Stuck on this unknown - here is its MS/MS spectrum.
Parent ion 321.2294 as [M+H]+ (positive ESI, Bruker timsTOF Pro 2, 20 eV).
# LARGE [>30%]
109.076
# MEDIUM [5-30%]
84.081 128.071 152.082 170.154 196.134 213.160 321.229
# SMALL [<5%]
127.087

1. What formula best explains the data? C17H28N4O2
2. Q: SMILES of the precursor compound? CC(NC(=O)N1CCC(OC2CCCC2)CC1)c1ccn(C)n1
